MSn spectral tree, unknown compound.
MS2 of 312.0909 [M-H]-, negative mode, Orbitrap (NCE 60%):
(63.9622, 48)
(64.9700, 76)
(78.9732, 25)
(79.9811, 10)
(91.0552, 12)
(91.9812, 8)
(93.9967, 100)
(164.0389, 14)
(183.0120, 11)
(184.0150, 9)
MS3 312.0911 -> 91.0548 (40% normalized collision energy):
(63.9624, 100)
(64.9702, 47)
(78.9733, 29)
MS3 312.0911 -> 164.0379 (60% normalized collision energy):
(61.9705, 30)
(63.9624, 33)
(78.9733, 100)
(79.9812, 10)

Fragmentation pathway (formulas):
C14H18NO5S- -(C7H11NO5S)-> C7H7-
C14H18NO5S- -(C9H8O2)-> C5H10NO3S-
Question: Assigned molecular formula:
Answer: C14H19NO5S
Question: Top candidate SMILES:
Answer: O=C(O)c1ccc(CCNS(=O)(=O)CC2CCCO2)cc1
